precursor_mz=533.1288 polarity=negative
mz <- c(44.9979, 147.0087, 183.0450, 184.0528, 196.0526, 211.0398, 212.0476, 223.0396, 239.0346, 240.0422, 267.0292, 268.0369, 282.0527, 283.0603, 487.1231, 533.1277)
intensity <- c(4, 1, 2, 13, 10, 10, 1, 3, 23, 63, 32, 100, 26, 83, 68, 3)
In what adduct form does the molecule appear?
[M+HCOO]-
Candidate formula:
C24H24O11
What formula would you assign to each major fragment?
487.1231 C24H23O11-, 283.0603 C16H11O5-, 268.0369 C15H8O5-
Natural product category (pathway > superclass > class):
Shikimates and Phenylpropanoids > Isoflavonoids > Isoflavones
Annotated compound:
6''-O-ACETYLGLYCITIN
Structure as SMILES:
COc1cc2c(=O)c(-c3ccc(O)cc3)coc2cc1OC1OC(COC(C)=O)C(O)C(O)C1O
MS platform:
Orbitrap ID-X, MSn scans merged into one pseudo-MS2
Collision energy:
stepped or merged NCE 15/20/40/60
